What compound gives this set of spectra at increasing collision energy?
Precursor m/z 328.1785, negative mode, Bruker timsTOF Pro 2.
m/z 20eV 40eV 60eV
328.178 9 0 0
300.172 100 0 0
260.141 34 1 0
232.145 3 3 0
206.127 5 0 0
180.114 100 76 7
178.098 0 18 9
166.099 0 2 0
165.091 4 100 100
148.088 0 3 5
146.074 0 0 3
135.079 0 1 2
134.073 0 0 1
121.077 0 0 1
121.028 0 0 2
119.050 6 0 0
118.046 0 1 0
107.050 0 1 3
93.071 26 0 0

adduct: [M-H]-
fragments: 300.172 C17H22N3O2-; 260.141 C14H18N3O2-; 180.114 C9H14N3O-; 178.098 C9H12N3O-; 93.071 C7H9-
formula: C17H23N5O2
smiles: C#CCCC1(CCC(=O)Nc2cc(C3CCCOC3)nn2C)N=N1
